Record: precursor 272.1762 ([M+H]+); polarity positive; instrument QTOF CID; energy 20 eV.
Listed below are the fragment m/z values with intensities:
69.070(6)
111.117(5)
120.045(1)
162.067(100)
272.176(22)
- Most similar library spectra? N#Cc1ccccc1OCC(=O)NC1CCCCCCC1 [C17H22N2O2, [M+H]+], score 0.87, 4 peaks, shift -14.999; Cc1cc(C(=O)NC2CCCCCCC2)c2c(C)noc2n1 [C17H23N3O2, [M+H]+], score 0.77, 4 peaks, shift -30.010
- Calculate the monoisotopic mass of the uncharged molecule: 271.1685
- Molecular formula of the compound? C16H21N3O
- If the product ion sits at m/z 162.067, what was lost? C8H14
- Structure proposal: c1cc(NC2CCCCCCC2)cc(-c2nnco2)c1
